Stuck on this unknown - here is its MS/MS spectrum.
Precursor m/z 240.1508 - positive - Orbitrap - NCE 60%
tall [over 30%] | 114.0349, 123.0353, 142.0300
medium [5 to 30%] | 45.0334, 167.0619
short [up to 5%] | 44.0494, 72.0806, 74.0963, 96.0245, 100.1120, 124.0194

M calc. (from [M+H]+): 240.1508 - 1.0073 = 239.1435 Da
There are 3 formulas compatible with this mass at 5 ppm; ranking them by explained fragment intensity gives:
C12H18FN3O +0.6 ppm, 81%
C14H22ClN -2.3 ppm, 13%
C9H19F2N3O2 -4.2 ppm, 13%
Alternative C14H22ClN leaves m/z 123.0353 unexplained; C12H18FN3O annotates it as C6H4FN2+.
Best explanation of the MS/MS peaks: C12H18FN3O (+0.6 ppm, RDBE 5).
Consistent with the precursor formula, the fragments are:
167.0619 C8H8FN2O+, loss of diethylamine (C4H11N)
123.0353 C6H4FN2+, loss of C6H15NO
100.1120 C6H14N+, loss of C6H5FN2O
74.0963 C4H12N+, loss of C8H7FN2O
72.0806 C4H10N+, loss of C8H9FN2O
Suggested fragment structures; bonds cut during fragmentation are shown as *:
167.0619 *CCNC(=O)c1ccc(F)cn1
100.1120 *CCN(CC)CC
74.0963 *N(CC)CC
72.0806 *N(CC)CC
Conclusion: Melanin probe-1, C12H18FN3O, CCN(CC)CCNC(=O)c1ccc(F)cn1.
